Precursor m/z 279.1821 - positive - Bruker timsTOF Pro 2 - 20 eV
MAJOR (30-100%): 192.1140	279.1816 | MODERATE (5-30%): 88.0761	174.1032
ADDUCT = [M+H]+
FORMULA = C14H22N4O2
PRECURSOR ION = C14H23N4O2+
FRAGMENTS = 192.1140 C10H14N3O+, 174.1032 C10H12N3+, 88.0761 C4H10NO+
SMILES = Cc1nccc(C(=O)NCC(C)(C)N2CCOCC2)n1
